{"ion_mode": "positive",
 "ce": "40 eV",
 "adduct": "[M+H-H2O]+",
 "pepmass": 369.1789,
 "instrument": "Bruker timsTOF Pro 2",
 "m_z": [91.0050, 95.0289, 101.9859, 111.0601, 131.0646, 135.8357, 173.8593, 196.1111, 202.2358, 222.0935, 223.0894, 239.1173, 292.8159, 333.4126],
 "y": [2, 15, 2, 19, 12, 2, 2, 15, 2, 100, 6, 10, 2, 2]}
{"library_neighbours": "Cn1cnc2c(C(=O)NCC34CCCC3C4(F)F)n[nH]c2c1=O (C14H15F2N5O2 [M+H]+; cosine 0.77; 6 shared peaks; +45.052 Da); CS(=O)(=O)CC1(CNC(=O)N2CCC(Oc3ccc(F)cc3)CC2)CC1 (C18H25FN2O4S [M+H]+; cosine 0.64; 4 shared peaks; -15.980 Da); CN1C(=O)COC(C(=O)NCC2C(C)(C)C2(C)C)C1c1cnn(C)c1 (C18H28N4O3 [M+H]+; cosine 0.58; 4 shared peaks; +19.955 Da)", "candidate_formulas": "C11H28Cl2N10O (-0.7 ppm), C19H25F3N2O3 (+1.2 ppm), C19H28ClF5 (+5.7 ppm), C17H25ClF2N6 (+6.4 ppm), C17H33F2O3PS (-8.9 ppm); 87 CHNOPSFCl formulas within 10 ppm", "formula": "C19H25F3N2O3", "fragments": "223.0894 C11H12FN2O2+; 222.0935 C12H13FNO2+; 111.0601 C7H8F+; 95.0289 C6H4F+", "groups": "amide, alcohol, benzene ring, aryl fluoride", "name": "N-[(4,4-difluoro-1-hydroxycyclohexyl)methyl]-5-(2,2-dimethylpropanamido)-2-fluorobenzamide", "smiles": "CC(C)(C)C(=O)Nc1ccc(F)c(C(=O)NCC2(O)CCC(F)(F)CC2)c1"}
